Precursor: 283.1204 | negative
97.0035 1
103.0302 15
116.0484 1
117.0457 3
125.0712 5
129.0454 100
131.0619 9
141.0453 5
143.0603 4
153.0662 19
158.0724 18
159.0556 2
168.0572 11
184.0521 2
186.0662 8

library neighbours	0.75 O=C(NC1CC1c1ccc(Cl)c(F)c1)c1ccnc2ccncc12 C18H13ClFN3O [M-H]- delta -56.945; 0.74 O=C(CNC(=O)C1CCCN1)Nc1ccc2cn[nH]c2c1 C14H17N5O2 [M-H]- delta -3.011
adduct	[M-H]-
neutral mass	284.1273
formula	C15H16N4O2
precursor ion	C15H15N4O2-
fragments	168.0572 C10H6N3-, 158.0724 C9H8N3-, 153.0662 C7H9N2O2-, 131.0619 C8H7N2-, 129.0454 C8H5N2-
groups	amide, pyridine
name	N-(cyclopropylmethyl)-2-[(1,6-naphthyridin-2-yl)formamido]acetamide
smiles	O=C(CNC(=O)c1ccc2cnccc2n1)NCC1CC1
instrument	Bruker timsTOF Pro 2
collision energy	40 eV
ccs	172.2
